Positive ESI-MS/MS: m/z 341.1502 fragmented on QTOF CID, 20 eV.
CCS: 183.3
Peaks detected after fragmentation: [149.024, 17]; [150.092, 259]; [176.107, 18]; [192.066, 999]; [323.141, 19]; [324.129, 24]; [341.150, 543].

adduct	[M+H]+
formula	C19H20N2O4
precursor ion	C19H21N2O4+
fragments	192.066 C10H10NO3+, 150.092 C9H12NO+
rdbe	11
smiles	COc1ccccc1C1CNCCN1C(=O)c1cccc(C(=O)O)c1
